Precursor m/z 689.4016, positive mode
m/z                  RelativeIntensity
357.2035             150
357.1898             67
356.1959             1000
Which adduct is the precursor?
[2M+Na]+
Molecular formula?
C18H27N3O3
Which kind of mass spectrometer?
Bruker timsTOF Pro 2
Energy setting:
40 eV
Collision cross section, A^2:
263.7
